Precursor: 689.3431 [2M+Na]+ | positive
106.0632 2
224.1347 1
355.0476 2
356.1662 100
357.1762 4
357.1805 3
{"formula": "C14H22F3N5O", "groups": "amide; tertiary amine; piperidine; trifluoromethyl", "smiles": "CCn1cnnc1C1CCN(CC(=O)N(C)CC(F)(F)F)CC1", "instrument": "Bruker timsTOF Pro 2", "collision_energy": "20/40/60 eV combined", "ccs": "243.6"}
